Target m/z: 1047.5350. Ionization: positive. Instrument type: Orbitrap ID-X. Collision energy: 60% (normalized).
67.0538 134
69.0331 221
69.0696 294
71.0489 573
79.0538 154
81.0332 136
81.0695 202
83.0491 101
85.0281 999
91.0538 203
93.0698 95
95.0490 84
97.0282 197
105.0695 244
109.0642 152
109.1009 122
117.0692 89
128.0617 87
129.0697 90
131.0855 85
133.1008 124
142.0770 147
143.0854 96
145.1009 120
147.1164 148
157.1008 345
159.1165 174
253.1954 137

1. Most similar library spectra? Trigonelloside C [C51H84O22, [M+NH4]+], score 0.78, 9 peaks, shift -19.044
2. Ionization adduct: [M+H-H2O]+
3. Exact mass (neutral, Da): 1064.5403
4. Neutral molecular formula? C51H84O23
5. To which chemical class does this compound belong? Lipids and lipid-like molecules > Steroids and steroid derivatives
6. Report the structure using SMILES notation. CC(CCC1(O)OC2CC3C4CC=C5CC(OC6OC(CO)C(O)C(OC7OC(CO)C(O)C(O)C7O)C6OC6OC(C)C(O)C(O)C6O)CCC5(C)C4CCC3(C)C2C1C)COC1OC(CO)C(O)C(O)C1O
7. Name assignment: Protogracillin
